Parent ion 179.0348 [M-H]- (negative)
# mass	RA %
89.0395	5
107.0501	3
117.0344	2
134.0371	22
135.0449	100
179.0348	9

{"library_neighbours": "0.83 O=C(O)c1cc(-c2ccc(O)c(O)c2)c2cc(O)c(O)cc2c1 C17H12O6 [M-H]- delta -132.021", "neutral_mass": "180.0423", "formula": "C9H8O4", "fragments": "135.0449 C8H7O2-; 134.0371 C8H6O2-; 89.0395 C7H5-", "neutral_losses": "CO2 (carbon dioxide) to 135.0449", "smiles": "c1cc(C=CC(=O)O)cc(O)c1O", "name": "caffeic acid", "instrument": "Orbitrap ID-X, MSn scans merged into one pseudo-MS2", "collision_energy": "stepped or merged NCE 20/30/40/60"}
